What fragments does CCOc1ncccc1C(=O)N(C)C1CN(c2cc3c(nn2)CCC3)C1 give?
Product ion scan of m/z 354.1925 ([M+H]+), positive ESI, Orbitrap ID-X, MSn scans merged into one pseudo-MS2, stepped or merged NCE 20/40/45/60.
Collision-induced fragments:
m_z <- c(92.0493, 119.0602, 122.0235, 146.0711, 150.0548, 174.1025, 205.1447, 354.1919)
relInt <- c(8, 6, 7, 14, 7, 100, 19, 15)
assignment <- c("C6H6N+", "C7H7N2+", "C6H4NO2+", "C8H8N3+", "C8H8NO2+", "C10H12N3+", "C11H17N4+", "C19H24N5O2+")
